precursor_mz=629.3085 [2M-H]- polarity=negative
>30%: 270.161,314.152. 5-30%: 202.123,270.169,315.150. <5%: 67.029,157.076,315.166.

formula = C17H21N3O3
fragments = 314.152 C17H20N3O3-; 270.161 C16H20N3O-; 202.123 C13H16NO-
name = 2-({4-[(1H-imidazol-1-yl)methyl]phenyl}formamido)-4-methylpentanoic acid
smiles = CC(C)CC(NC(=O)c1ccc(Cn2ccnc2)cc1)C(=O)O
instrument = Bruker timsTOF Pro 2
collision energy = 40 eV
ccs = 258.9
